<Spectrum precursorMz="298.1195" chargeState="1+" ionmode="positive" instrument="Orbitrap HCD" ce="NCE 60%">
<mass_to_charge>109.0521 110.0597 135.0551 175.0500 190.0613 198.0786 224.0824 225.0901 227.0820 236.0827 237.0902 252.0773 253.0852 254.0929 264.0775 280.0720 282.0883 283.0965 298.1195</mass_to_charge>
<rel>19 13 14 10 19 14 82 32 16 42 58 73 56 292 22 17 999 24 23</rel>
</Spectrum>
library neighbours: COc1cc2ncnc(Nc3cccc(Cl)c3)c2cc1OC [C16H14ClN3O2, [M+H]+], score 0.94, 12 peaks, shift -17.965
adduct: [M+H]+
neutral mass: 297.1113
candidate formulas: C8H17ClFN7O2 (+2.0 ppm), C14H20NO4P (-2.6 ppm), C16H15N3O3 (+3.0 ppm), C10H17F2N3O5 (-4.7 ppm); 13 CHNOPSFCl formulas within 5 ppm
formula: C16H15N3O3
smiles: c1(OC)cc2c(Nc3ccc(O)cc3)ncnc2cc1OC
name: JANEX-1
